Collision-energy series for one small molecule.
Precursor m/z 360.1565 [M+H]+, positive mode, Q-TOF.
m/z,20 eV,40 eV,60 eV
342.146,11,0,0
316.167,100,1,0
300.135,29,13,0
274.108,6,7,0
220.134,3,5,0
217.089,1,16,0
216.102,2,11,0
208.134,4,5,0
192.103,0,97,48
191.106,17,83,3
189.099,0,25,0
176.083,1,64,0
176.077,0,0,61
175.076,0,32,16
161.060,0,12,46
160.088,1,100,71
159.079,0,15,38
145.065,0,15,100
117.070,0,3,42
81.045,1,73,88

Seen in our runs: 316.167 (C17H22N3O3+) tops the low-energy scan, 145.065 (C10H9O+) tops the high-energy scan.
Peak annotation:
342.146 C18H20N3O4+, 316.167 C17H22N3O3+, 300.135 C16H18N3O3+, 216.102 C13H14NO2+, 192.103 C11H14NO2+, 191.106 C12H15O2+, 176.083 C9H10N3O+, 175.076 C11H11O2+
Neutral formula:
C18H21N3O5
Annotation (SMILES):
COc1cc2c(cc1OC)C(CC(=O)O)N(C(=O)Cn1cccn1)CC2
State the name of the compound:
2-{6,7-dimethoxy-2-[2-(1H-pyrazol-1-yl)acetyl]-1,2,3,4-tetrahydroisoquinolin-1-yl}acetic acid
